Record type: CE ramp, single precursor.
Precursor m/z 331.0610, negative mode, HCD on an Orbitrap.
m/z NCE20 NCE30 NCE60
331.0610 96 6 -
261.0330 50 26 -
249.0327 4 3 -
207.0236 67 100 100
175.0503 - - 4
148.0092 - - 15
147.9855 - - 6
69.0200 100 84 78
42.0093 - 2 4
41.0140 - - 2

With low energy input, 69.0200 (CHN4-) is the prominent product ion; with high energy input, 207.0236 (C9H7N2O2S-) is.
1. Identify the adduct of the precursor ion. [M-H]-
2. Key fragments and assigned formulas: 261.0330 C12H9N2O3S-, 207.0236 C9H7N2O2S-, 69.0200 CHN4-
3. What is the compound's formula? C13H12N6O3S
4. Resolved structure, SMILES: COC(=O)c1ccc2nc(NC(=O)CCn3cnnn3)sc2c1
